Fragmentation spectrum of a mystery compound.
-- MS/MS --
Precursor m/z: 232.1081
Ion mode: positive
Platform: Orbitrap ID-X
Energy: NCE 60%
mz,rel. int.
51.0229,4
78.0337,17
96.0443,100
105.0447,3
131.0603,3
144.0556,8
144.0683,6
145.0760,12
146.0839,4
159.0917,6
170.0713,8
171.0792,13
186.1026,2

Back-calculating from [M+H]+, 232.1081 - 1.0073 yields a neutral mass of 231.1008 Da.
Candidate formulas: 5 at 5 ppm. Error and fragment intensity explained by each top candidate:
C12H13N3O2 +0.2 ppm, 100%
C7H14ClN7 +3.9 ppm, 11%
C9H14FN3O3 -4.7 ppm, 64%
Only C12H13N3O2 explains m/z 171.0792, assigning it to C10H9N3+; C9H14FN3O3 does not.
Given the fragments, C12H13N3O2 is the most plausible formula (+0.2 ppm; RDBE 8).
Main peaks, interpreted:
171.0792 C10H9N3+, loss of C2H5O2
170.0713 C10H8N3+, loss of C2H6O2
144.0556 C8H6N3+, loss of C4H8O2
105.0447 C6H5N2+, loss of C6H9NO2
78.0337 C5H4N+, loss of C7H10N2O2
Q: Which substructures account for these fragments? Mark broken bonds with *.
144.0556 *c1cc(*)n(-c2ccccn2)n1
105.0447 *c1cc(C(C)C)n(*)n1
78.0337 *c1ccccn1
Matched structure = 5-(propan-2-yl)-1-(pyridin-2-yl)-1H-pyrazole-3-carboxylic acid, C12H13N3O2, C(C)(C)c1cc(C(=O)O)nn1-c1ccccn1
